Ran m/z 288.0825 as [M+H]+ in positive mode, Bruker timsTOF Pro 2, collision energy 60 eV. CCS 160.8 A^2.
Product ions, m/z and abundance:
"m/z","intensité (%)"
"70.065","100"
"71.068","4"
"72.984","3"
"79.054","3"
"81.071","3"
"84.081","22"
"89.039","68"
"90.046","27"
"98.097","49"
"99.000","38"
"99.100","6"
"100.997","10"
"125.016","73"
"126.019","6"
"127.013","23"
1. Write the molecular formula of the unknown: C13H18ClNO2S
2. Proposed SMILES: C1CCCCN(S(=O)(=O)c2ccc(Cl)c(C)c2)C1
